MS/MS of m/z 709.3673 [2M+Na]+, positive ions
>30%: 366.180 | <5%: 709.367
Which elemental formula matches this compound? C19H25N3O3. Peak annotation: 366.180 C19H25N3NaO3+. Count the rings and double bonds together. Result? 9. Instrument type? Bruker timsTOF Pro 2. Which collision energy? 20 eV. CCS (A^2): 282.6.
